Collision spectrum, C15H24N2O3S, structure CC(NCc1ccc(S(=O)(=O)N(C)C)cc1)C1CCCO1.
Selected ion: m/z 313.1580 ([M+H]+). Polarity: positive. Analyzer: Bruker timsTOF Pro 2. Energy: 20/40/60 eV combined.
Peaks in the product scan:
91.0549 : 49
99.0812 : 107
118.0659 : 83
133.0895 : 29
134.0973 : 999
198.0590 : 35
313.1586 : 471
Ion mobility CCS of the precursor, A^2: 180.7
